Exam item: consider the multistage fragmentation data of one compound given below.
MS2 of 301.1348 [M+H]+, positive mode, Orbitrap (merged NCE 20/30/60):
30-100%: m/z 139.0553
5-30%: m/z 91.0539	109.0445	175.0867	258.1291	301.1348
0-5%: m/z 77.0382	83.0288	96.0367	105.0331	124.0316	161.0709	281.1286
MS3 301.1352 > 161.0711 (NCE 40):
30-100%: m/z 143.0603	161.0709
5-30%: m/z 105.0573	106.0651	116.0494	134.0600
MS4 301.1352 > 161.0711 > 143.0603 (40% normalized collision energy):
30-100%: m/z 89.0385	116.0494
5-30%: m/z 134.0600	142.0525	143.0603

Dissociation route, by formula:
C17H18FN2O2+ -(C8H9FO)-> C9H9N2O+ -(H2O)-> C9H7N2+
{"formula": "C17H17FN2O2", "name": "7-{[(2-fluoro-3-methoxyphenyl)methyl]amino}-1,2,3,4-tetrahydroisoquinolin-1-one", "smiles": "COc1cccc(CNc2ccc3c(c2)C(=O)NCC3)c1F"}
